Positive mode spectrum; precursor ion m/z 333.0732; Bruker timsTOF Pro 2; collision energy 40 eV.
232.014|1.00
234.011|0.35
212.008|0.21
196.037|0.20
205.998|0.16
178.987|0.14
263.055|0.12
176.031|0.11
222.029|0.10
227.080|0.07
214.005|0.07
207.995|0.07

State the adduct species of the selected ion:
[M+H]+
Calculate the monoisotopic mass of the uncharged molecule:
332.0652
Formula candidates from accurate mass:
C8H18ClFN6OS2 (+1.0 ppm), C13H12ClF3N4O (+2.3 ppm), C13H12N6O3S (-9.7 ppm); 95 CHNOPSFCl formulas within 10 ppm
Top-ranked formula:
C13H12ClF3N4O
Q: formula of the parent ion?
C13H13ClF3N4O+
Assign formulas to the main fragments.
178.987 C7H3ClF3+
Output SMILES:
CC(=O)N(C)Cc1cn(-c2cc(C(F)(F)F)ccc2Cl)nn1
